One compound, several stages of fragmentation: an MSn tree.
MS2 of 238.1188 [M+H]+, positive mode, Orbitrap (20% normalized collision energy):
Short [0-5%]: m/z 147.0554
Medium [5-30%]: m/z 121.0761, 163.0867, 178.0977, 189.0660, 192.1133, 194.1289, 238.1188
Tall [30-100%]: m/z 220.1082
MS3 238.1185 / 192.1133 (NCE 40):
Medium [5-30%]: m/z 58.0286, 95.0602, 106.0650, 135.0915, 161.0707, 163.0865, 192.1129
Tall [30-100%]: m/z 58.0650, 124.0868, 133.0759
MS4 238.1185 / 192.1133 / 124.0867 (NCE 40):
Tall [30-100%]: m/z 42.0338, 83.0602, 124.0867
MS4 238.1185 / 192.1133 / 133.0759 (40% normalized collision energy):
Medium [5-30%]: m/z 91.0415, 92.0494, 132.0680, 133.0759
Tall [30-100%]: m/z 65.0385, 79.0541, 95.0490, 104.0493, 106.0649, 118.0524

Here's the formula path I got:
C11H16N3O3+, minus CH2O2 gives C10H14N3O+, minus C4H4O gives C6H10N3+
C11H16N3O3+, minus CH2O2 gives C10H14N3O+, minus C2H5NO gives C8H9N2+
Proposed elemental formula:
C11H15N3O3
Which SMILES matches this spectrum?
CN1C(=O)CCC(C(=O)O)C1c1cnn(C)c1
Which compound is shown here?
1-methyl-2-(1-methyl-1H-pyrazol-4-yl)-6-oxopiperidine-3-carboxylic acid
